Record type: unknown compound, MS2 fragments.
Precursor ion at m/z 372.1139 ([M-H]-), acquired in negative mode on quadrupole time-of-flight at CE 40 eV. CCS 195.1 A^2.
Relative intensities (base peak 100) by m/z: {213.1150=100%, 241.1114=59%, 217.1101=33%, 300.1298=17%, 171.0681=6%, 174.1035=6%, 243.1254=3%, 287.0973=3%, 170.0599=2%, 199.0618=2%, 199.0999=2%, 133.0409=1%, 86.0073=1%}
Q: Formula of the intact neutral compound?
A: C17H19N5O3S
Q: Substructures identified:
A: carboxylic acid, amide, pyridine, pyrazole, thiazole
Q: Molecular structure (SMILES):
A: n1c(C(=O)O)csc1CCNC(=O)c1cc(C)nc2c1cnn2C(C)C
